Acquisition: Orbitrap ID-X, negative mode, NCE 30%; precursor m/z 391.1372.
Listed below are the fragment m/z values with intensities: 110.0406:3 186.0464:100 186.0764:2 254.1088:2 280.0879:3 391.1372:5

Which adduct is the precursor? [M-H]-
Formula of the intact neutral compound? C22H18F2N4O
What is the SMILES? N#Cc1cnc2ccc(F)cc2c1N1CCC(C(=O)Nc2ccc(F)cc2)CC1
